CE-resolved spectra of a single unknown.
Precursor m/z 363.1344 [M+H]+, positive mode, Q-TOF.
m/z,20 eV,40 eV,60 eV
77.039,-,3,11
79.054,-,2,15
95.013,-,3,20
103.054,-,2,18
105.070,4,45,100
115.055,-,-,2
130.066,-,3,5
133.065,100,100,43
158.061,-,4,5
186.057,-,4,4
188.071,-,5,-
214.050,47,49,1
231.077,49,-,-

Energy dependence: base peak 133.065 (C9H9O+) at low CE -> 105.070 (C8H9+) at high CE.
formula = C21H18N2O4
smiles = c1cccc2c1OCCC2NC(=O)c1cccc(NC(=O)c2ccco2)c1
